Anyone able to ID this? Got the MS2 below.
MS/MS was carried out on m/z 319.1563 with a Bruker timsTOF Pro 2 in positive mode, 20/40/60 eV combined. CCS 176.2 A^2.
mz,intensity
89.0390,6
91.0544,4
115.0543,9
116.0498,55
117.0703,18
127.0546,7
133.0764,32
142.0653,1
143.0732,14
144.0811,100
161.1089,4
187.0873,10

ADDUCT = [M+H]+
PRECURSOR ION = C19H19N4O+
FORMULA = C19H18N4O
SMILES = c12cc[nH]c1cccc2CCNC(=O)NCc1ccc(C#N)cc1
